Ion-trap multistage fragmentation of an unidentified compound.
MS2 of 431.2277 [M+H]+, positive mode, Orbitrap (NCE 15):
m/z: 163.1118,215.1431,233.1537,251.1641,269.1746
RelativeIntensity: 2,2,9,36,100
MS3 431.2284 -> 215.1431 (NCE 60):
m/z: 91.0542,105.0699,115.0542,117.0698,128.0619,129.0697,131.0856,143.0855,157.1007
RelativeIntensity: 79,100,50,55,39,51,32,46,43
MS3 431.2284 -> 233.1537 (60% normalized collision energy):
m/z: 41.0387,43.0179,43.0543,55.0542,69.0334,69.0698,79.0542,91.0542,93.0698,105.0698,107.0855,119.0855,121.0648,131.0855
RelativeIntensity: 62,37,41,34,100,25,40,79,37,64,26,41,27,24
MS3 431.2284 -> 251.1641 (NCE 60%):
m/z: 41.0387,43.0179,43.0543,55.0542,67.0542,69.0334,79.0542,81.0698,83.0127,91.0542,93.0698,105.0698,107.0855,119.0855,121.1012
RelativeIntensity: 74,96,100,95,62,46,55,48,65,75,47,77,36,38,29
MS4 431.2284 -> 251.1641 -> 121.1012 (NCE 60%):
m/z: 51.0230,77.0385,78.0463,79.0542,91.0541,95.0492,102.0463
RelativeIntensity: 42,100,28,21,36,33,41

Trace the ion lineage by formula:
C21H35O9+ -(C6H16O8)-> C15H19O+
C21H35O9+ -(C6H14O7)-> C15H21O2+
C21H35O9+ -(C6H12O6)-> C15H23O3+ -(C6H10O3)-> C9H13+
1. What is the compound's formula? C21H34O9
2. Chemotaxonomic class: Terpene glycosides
3. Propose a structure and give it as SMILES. C1(OC2CC(C)C3CC(=O)C(C)=C3CC2(O)C(C)(C)O)OC(CO)C(O)C(O)C1O
4. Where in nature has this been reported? Gardenia jasminoides
